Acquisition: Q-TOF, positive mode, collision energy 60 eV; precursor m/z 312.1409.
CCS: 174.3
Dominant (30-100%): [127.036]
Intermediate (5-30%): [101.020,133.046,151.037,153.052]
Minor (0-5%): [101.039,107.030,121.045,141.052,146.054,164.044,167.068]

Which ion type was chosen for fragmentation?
[M+H]+
Monoisotopic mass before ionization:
311.1333
Molecular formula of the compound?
C16H19F2NO3
Peak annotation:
153.052 C9H7F2+, 151.037 C8H7O3+, 127.036 C7H5F2+
Putative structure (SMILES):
O=C(N1CCC(Cc2cc(F)ccc2F)CC1)C1(O)COC1
What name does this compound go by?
3-{4-[(2,5-difluorophenyl)methyl]piperidine-1-carbonyl}oxetan-3-ol
